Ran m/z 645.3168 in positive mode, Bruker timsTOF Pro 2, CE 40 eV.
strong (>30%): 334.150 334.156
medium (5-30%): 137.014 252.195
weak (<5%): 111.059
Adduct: [2M+Na]+. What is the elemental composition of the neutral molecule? C18H21N3O2. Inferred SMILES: Cc1cc(O)nc(C(=O)N2CCCN(c3ccccc3)CC2)c1.
